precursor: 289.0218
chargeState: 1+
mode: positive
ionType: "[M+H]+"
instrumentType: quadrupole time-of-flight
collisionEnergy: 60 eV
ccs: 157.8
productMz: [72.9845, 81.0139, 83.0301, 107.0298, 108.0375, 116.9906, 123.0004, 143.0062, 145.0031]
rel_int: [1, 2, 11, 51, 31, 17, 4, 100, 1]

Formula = C11H10ClFN2O2S
Name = 1-[(5-chloro-2-fluorophenyl)methyl]-2-methanesulfonyl-1H-imidazole
Smiles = CS(=O)(=O)c1nccn1Cc1cc(Cl)ccc1F
